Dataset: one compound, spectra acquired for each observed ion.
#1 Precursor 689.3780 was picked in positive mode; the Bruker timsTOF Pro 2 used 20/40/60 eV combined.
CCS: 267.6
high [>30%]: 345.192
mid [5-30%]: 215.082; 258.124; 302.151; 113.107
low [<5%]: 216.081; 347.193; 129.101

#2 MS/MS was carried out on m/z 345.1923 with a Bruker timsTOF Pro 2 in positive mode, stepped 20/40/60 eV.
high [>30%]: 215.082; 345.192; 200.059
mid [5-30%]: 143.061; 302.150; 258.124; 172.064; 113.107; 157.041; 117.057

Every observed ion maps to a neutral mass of 344.1854 from 689.3780 as [2M+H]+; 344.1850 from 345.1923 as [M+H]+.
formula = C18H24N4O3
fragments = from the [M+H]+ precursor, 302.150 C16H20N3O3+, 258.124 C14H16N3O2+, 215.082 C12H11N2O2+, 200.059 C11H8N2O2+, 143.061 C9H7N2+
smiles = N1(CCO)CCN(C(=O)c2ccn(-c3cc(C)ccc3OC)n2)CC1
name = 2-{4-[1-(2-methoxy-5-methylphenyl)-1H-pyrazole-3-carbonyl]piperazin-1-yl}ethan-1-ol
